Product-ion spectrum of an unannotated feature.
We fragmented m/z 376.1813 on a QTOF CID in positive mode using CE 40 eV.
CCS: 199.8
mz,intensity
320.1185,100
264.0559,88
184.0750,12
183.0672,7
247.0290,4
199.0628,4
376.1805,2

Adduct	[M+H]+
Formula	C18H25N5O2S
Smiles	CCCCn1c(-c2cnn(C(C)(C)C)c2)nc2cc(S(N)(=O)=O)ccc21
